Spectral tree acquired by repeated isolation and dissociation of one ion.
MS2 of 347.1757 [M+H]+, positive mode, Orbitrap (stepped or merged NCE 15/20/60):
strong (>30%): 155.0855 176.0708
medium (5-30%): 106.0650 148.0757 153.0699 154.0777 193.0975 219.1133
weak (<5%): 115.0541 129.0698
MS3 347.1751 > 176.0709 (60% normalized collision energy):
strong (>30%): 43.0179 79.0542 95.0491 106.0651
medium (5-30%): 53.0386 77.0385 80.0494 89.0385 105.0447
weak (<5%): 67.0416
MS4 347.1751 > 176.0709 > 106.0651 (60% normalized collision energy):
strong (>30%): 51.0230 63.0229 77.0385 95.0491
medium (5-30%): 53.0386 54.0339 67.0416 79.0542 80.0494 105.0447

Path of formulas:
C22H23N2O2+ -(C12H13N)-> C10H10NO2+ -(C3H2O2)-> C7H8N+
MolecularFormula: C22H22N2O2. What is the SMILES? CC(=O)Nc1ccc(C)c(C(=O)NC(C)c2cccc3ccccc23)c1. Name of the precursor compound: PLpro inhibitor.
